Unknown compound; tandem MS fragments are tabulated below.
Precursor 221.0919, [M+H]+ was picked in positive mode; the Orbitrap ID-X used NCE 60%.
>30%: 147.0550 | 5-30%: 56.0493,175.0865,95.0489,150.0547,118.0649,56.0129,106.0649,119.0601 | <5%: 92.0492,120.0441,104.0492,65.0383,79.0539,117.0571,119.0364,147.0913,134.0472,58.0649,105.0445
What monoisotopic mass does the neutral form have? 220.0848
Can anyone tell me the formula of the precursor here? C11H13N2O3+
For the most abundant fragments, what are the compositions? 175.0865 C10H11N2O+, 147.0550 C8H7N2O+, 56.0493 C3H6N+
Note: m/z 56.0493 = C3H6N+
What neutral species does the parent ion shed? CH2O2 (formic acid (or H2O + CO)) to 175.0865, C3H6O2 (C3H6O2 (methyl acetate or propionic acid)) to 147.0550
Anyone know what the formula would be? C11H12N2O3
What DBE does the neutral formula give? 7
Groups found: carboxylic acid; urea; benzene ring
Give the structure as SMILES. O=C(O)c1cccc(N2CCCNC2=O)c1
